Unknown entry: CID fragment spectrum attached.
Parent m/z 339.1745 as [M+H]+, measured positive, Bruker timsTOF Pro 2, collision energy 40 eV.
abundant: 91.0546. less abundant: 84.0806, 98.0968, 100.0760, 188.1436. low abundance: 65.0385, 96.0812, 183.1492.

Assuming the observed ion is [M+H]+, M is 339.1745 - 1.0073 = 338.1672 Da.
Elemental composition C17H26N2O3S (+2.4 ppm, RDBE 6), picked from 43 formulas within 10 ppm.
Fragment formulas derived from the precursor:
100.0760 C5H10NO+, loss of C12H17NO2S; methylene-morpholinium
98.0968 C6H12N+, loss of C11H15NO3S
91.0546 C7H7+, loss of C10H20N2O3S; benzyl/tropylium
84.0806 C5H10N+, loss of C12H17NO3S; tetrahydropyridinium (piperidine type)
Cleaved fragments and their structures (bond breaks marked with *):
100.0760 *CN1CCOCC1
98.0968 *CC1CCCCN1*
91.0546 *Cc1ccccc1
84.0806 *C1CCCCN1*
The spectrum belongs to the C17H26N2O3S compound O=S(=O)(Cc1ccccc1)N1CCCCC1CN1CCOCC1.
Why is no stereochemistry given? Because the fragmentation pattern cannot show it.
